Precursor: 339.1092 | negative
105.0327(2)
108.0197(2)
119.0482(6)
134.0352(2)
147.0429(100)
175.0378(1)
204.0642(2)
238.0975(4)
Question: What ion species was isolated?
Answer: [M-H]-
Question: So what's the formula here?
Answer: C17H16N4O4
Question: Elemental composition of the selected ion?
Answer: C17H15N4O4-
Question: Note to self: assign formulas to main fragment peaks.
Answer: 238.0975 C14H12N3O-; 147.0429 C7H5N3O-; 119.0482 C6H5N3-
Question: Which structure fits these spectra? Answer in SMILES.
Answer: O=C(O)CNC(=O)c1c(=O)cc(CCc2ccccc2)n2[nH]cnc12
Question: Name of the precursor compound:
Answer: Enarodustat
Question: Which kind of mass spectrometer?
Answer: Orbitrap ID-X
Question: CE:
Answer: NCE 60
